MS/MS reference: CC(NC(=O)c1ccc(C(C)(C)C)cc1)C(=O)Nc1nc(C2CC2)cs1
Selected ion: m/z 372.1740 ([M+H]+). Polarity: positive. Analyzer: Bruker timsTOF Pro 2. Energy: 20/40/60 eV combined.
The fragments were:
- 141.049/100
- 161.097/72
- 113.017/8
- 232.134/8
- 146.073/6
- 372.174/6
- 143.045/5
- 82.065/4
Collision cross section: 203.0
